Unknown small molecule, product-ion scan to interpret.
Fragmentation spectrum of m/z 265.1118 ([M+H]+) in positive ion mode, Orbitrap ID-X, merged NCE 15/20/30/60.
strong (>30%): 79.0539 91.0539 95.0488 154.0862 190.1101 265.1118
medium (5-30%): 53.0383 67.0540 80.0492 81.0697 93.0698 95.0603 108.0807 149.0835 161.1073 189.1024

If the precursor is [M+H]+, then M = 265.1118 - 1.0073 = 264.1045 Da.
Formula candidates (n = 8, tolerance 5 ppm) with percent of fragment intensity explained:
C12H16N4OS +0.2 ppm, 85%
C11H18ClFN2O2 +1.7 ppm, 69%
C10H18FN2O3P +2.3 ppm, 79%
C9H17FN4O2S -4.2 ppm, 79%
C9H14F2N4O3 +4.3 ppm, 79%
Record: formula C12H16N4OS; mass accuracy +0.2 ppm; RDBE 7; chosen by fragment support.
Subformula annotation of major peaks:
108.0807 C7H10N+, loss of C5H7N3OS
80.0492 C5H6N+, loss of C7H11N3OS
53.0383 C4H5+, loss of C8H12N4OS
Give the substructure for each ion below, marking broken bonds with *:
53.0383 *CCCC*
Record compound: 3-({4-[(methylsulfanyl)methyl]-1H-1,2,3-triazol-1-yl}methyl)-4,5,6,7-tetrahydro-1,2-benzoxazole [C12H16N4OS] c1c(CSC)nnn1Cc1noc2c1CCCC2
